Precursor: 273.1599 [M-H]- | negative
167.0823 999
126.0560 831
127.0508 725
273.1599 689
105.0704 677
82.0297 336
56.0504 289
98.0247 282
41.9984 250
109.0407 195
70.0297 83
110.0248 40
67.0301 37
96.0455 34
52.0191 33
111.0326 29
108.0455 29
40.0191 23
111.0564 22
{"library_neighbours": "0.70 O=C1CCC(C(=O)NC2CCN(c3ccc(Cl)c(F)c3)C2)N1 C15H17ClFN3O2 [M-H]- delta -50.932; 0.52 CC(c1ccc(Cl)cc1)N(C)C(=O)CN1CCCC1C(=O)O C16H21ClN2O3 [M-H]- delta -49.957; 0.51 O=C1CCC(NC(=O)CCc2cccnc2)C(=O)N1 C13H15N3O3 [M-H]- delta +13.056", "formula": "C16H22N2O2", "precursor_ion": "C16H21N2O2-", "diagnostic_ions": "41.9984 = cyanate", "rdbe": "7", "smiles": "Cc1ccccc1CC(C)(C)NC(=O)C1CCC(=O)N1", "instrument": "Orbitrap ID-X, MSn scans merged into one pseudo-MS2", "collision_energy": "stepped or merged NCE 20/30/40/60"}
